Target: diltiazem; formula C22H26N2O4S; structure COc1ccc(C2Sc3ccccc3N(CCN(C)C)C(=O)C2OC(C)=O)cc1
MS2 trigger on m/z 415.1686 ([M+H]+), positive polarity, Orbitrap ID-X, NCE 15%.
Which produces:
72.081	3	C4H10N+
178.032	72	C9H8NOS+
223.090	2	C11H15N2OS+
310.089	4	C18H16NO2S+
312.105	5	C18H18NO2S+
370.110	14	C20H20NO4S+
415.168	100	C22H27N2O4S+
